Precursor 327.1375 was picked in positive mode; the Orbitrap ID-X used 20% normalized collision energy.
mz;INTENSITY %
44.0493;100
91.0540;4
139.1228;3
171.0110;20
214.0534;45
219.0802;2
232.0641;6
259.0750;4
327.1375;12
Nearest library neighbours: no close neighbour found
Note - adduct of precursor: [M+H]+
Which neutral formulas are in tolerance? C15H22N2O4S (+0.6 ppm), C18H19ClN4 (+1.2 ppm), C18H18F4O (+2.6 ppm), C16H15FN6O (+3.3 ppm), C13H27O5PS (-4.5 ppm); 28 CHNOPSFCl formulas within 5 ppm
Molecular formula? C15H22N2O4S
Structure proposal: O=S(=O)(c1ccc(OC)cc1)N(C)CC(=O)NC1CCCC1
